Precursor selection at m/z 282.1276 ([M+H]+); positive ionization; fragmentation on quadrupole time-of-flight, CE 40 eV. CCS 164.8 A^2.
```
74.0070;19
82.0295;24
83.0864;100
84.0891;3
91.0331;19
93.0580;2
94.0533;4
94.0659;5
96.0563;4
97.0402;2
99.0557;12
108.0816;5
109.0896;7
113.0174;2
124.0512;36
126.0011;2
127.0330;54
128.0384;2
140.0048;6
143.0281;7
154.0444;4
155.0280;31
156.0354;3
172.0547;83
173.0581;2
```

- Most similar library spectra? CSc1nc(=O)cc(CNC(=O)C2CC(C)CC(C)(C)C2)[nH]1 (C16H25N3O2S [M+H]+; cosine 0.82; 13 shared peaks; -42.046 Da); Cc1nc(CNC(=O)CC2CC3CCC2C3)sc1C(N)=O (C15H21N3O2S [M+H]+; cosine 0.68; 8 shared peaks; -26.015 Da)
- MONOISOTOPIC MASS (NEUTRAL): 281.1198
- Formulas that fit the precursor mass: C21H15N (-0.4 ppm), C13H19N3O2S (+1.9 ppm), C10H17F2N3O4 (+5.7 ppm), C13H16FN3O3 (+9.8 ppm); 20 CHNOPSFCl formulas within 10 ppm
- Write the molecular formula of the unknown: C13H19N3O2S
- Ion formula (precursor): C13H20N3O2S+
- Fragment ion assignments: 172.0547 C6H10N3OS+, 127.0330 C5H7N2S+, 83.0864 C6H11+
- Contained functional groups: amide, thioether, pyrimidine
- Proposed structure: C=C(C)CC(C)C(=O)NCc1cc(=O)nc(SC)[nH]1
